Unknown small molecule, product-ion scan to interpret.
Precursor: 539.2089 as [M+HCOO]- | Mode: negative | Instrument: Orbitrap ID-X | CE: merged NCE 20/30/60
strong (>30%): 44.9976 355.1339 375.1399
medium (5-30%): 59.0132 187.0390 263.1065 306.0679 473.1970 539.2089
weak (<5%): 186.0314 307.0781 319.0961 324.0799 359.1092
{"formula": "C26H32F2O7", "smiles": "CC(=O)OCC(=O)C12OC(C)(C)OC1CC1C3CC(F)C4=CC(=O)C=CC4(C)C3(F)C(O)CC12C", "name": "fluocinonide"}
